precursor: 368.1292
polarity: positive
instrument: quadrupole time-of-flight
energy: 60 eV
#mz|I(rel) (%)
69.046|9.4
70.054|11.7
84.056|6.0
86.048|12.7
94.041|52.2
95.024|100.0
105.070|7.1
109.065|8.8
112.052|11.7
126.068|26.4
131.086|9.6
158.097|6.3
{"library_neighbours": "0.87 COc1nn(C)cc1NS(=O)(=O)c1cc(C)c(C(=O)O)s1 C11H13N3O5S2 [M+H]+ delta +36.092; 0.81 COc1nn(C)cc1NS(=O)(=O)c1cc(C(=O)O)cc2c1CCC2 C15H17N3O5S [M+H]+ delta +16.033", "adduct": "[M+H]+", "candidate_formulas": "C11H22ClF4N5S (-0.4 ppm), C12H17F4N7S (+4.6 ppm), C16H21N3O5S (+4.7 ppm), C11H22ClN7O3S (+7.0 ppm); 97 CHNOPSFCl formulas within 10 ppm", "formula": "C16H21N3O5S", "precursor_ion": "C16H22N3O5S+", "fragments": "131.086 C10H11+, 95.024 C4H3N2O+, 94.041 C4H4N3+, 84.056 C3H6N3+, 70.054 C3H6N2+, 69.046 C3H5N2+", "smiles": "COc1nn(C)cc1NS(=O)(=O)c1c(C)cc(C)c(CC(=O)O)c1C"}
